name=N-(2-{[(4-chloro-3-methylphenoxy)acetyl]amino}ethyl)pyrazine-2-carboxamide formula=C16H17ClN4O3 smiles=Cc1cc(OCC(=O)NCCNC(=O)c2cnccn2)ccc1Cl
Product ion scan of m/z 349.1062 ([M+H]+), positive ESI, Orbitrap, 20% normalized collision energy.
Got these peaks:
mz,intensity,formula
149.0821,47,C7H9N4+
150.0661,100,C7H8N3O+
161.0821,8,C8H9N4+
179.0928,12,C8H11N4O+
225.0790,15,C11H14ClN2O+
226.0630,71,C11H13ClNO2+
331.0955,48,C16H16ClN4O2+
349.1053,65,C16H18ClN4O3+
